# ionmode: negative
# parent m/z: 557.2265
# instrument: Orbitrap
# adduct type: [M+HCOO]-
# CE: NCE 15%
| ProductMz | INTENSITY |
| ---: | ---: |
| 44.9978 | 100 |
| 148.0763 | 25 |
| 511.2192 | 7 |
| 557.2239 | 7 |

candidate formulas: C29H31F3N2O3 (-0.7 ppm), C24H34F2N4O4S (+2.8 ppm), C21H38ClF5N2O2S (+4.0 ppm), C19H38ClF4N4O3P (-4.5 ppm); 157 CHNOPSFCl formulas within 5 ppm
formula: C29H31F3N2O3
neutral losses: CH2O2 (formic acid from the adduct) to 511.2192
name: Almorexant
smiles: c1cccc(C(C(=O)NC)N2CCc3cc(OC)c(OC)cc3C2CCc2ccc(C(F)(F)F)cc2)c1
